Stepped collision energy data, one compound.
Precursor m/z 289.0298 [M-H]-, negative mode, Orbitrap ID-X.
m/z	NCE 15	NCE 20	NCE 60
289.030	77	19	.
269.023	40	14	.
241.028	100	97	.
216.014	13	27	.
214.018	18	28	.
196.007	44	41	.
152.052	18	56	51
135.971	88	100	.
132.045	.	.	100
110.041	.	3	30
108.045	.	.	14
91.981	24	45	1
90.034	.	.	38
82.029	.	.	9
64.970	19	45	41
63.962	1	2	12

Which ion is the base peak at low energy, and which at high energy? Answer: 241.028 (C9H9N2O4S-) and 132.045 (C8H6NO-), respectively.
Assign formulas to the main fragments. 269.023 C10H9N2O5S-, 241.028 C9H9N2O4S-, 216.014 C8H7FNO3S-, 214.018 C8H8NO4S-, 196.007 C8H6NO3S-, 152.052 C8H7FNO-, 135.971 C2H2NO4S-, 132.045 C8H6NO-. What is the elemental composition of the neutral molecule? C10H11FN2O5S. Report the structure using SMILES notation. CC(=O)Nc1ccc(S(=O)(=O)NCC(=O)O)c(F)c1.
